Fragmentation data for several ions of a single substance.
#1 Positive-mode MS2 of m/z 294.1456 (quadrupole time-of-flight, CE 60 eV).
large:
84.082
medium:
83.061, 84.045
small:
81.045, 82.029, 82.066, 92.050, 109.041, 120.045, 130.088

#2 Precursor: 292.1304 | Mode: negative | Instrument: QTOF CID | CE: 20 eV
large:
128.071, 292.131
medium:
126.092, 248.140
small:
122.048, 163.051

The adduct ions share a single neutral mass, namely 293.1383 from 294.1456 as [M+H]+, 293.1377 from 292.1304 as [M-H]-.
What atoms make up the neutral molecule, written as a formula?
C14H19N3O4
Major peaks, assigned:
from the [M-H]- precursor, 248.140 C13H18N3O2-, 163.051 C8H7N2O2-, 128.071 C6H10NO2-, 126.092 C7H12NO-
SMILES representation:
O=C(O)C1CCCCN1C(=O)CCc1nc(C2CC2)no1
